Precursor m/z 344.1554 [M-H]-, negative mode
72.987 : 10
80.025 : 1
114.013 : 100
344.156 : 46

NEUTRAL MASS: 345.1623
FORMULA: C17H23N5OS
FRAGMENTS: 114.013 C3H4N3S-
GROUPS: tertiary amine, urea, benzene ring, piperidine
SMILES: Cc1nnc(NC(=O)NC2CCN(CCc3ccccc3)CC2)s1
INSTRUMENT: Bruker timsTOF Pro 2
COLLISION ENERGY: stepped 20/40/60 eV
CCS: 199.3
